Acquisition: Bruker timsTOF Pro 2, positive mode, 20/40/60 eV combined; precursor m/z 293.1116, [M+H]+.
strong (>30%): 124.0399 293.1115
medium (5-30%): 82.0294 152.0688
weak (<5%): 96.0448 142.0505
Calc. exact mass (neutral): 292.1035
The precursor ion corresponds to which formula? C12H16F3N2O3+
Major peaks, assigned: 152.0688 C6H9F3N+
Q: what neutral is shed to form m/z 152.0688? C6H7NO3
What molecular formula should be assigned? C12H15F3N2O3
Rings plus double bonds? 5
SMILES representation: Cc1nc(C(=O)N2CCCC(O)(C(F)(F)F)C2)c(C)o1
Assigned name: 1-(2,5-dimethyl-1,3-oxazole-4-carbonyl)-3-(trifluoromethyl)piperidin-3-ol
